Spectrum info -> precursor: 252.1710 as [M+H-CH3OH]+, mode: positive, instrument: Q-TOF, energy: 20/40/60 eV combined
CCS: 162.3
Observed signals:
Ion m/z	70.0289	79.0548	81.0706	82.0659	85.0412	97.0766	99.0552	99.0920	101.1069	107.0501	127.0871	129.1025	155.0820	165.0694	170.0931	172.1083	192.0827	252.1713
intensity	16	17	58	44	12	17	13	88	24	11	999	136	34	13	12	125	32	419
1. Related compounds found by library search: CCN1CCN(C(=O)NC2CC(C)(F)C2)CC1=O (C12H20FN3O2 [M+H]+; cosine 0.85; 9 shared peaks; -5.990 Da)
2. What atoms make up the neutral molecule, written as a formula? C14H25N3O3
3. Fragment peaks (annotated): 172.1083 C7H14N3O2+, 129.1025 C6H13N2O+, 127.0871 C6H11N2O+
4. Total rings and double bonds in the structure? 4
5. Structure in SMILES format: CCN1CCN(C(=O)NC(C)C2(OC)CCC2)CC1=O
